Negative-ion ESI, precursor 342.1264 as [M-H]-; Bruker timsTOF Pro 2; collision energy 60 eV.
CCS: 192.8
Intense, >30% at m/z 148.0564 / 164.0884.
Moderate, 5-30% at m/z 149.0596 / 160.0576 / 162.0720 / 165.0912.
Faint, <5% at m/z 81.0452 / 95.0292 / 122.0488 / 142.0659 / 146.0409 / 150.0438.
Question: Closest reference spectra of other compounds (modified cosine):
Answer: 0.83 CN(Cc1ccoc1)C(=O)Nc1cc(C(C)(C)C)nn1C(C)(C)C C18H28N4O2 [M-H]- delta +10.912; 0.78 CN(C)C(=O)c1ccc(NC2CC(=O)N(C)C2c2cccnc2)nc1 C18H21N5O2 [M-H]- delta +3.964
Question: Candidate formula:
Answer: C18H18FN3O3
Question: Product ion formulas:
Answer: 164.0884 C10H11FN-; 162.0720 C10H9FN-; 148.0564 C9H7FN-
Question: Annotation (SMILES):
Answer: CC1(C)CN(C(=O)c2c[nH]c(=O)n(C3CC3)c2=O)c2cc(F)ccc21
